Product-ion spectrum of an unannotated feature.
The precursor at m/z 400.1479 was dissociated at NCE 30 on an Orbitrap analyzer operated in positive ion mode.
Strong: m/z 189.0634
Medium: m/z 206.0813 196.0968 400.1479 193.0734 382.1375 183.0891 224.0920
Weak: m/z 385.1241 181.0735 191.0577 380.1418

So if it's [M+H]+, the molecule itself is 400.1479 - 1.0073 = 399.1406 Da.
Entry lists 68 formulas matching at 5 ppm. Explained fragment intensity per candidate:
C18H20F3N3O4 +0.1 ppm, 100%
C16H22F5N3OS +0.6 ppm, 100%
C16H17N9O4 +0.7 ppm, 99%
C14H19F2N9OS +1.2 ppm, 100%
Tie-break: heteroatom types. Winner C18H20F3N3O4 (+0.1 ppm, RDBE 9); runner-up C16H22F5N3OS needs more element kinds.
With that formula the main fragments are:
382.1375 C18H19F3N3O3+, loss of water (H2O)
224.0920 C11H14NO4+, loss of C7H7F3N2
206.0813 C11H12NO3+, loss of C7H9F3N2O
196.0968 C10H14NO3+, loss of C8H7F3N2O
193.0734 C10H11NO3+, loss of C8H10F3N2O
189.0634 C8H8F3N2+, loss of C10H13NO4
183.0891 C9H13NO3+, loss of C9H8F3N2O
Cleavage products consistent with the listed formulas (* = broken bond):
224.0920 *CC(=O)Nc1cc(OC)c(OC)c(OC)c1
189.0634 *Cn1nc(C(F)(F)F)c2c1CCC2
183.0891 *Nc1cc(OC)c(OC)c(OC)c1
Hence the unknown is COc1c(OC)cc(NC(=O)Cn2nc(C(F)(F)F)c3c2CCC3)cc1OC, corresponding to C18H20F3N3O4.
